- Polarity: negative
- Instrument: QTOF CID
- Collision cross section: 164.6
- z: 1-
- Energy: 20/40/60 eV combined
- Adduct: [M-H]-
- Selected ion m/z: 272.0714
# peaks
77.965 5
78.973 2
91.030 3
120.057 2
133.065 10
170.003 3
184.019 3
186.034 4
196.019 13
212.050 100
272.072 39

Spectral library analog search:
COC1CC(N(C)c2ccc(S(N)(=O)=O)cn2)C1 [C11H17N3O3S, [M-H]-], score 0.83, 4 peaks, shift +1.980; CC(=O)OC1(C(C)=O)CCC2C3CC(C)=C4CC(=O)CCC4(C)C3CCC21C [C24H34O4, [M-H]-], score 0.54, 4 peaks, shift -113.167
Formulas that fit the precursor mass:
C10H15N3O4S (+1.3 ppm), C13H11F4NO (+3.7 ppm), C15H12FNO3 (-5.3 ppm), C6H14F2N5O3P (-5.7 ppm), C11H16FN3S2 (+6.3 ppm); 36 CHNOPSFCl formulas within 10 ppm
Candidate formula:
C10H15N3O4S
Annotated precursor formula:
C10H14N3O4S-
Write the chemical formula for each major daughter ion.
212.050 C8H10N3O2S-, 196.019 C7H6N3O2S-, 77.965 NO2S-
Elucidated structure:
CN(c1ccc(S(N)(=O)=O)cn1)C1COCC1O
